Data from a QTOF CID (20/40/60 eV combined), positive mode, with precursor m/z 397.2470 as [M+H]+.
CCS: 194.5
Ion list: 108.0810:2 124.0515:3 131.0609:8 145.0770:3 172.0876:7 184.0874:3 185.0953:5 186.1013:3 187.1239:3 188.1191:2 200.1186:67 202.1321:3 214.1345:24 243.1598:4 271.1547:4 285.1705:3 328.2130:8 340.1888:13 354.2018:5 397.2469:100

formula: C20H28N8O
smiles: CN1CC(c2ccnc(N3CCCC3)n2)C2(C1)CN(C(=O)CCn1cncn1)C2
